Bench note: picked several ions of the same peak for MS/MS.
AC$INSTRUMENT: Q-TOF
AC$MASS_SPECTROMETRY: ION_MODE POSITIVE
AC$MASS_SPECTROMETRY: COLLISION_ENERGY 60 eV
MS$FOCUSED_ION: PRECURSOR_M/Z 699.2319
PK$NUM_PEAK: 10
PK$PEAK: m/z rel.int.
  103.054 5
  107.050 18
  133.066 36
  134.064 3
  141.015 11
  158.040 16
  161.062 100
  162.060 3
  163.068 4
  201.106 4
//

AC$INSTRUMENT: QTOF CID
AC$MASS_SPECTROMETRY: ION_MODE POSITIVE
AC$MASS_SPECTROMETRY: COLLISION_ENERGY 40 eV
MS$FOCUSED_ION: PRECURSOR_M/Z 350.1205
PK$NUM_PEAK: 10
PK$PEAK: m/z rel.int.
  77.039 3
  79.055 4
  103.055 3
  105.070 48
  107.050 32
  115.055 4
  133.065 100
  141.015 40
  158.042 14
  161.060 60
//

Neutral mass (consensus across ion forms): 349.1123 from 699.2319 as [2M+H]+; 349.1132 from 350.1205 as [M+H]+
1. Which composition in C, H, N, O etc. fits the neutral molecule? C18H17F2NO4
2. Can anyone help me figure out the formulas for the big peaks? from the [M+H]+ precursor, 158.042 C7H6F2NO+; 141.015 C7H3F2O+; 133.065 C9H9O+; 107.050 C7H7O+; 79.055 C6H7+
3. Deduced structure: O=C(NCC(Cc1ccc(O)cc1)C(=O)OC)c1c(F)cccc1F
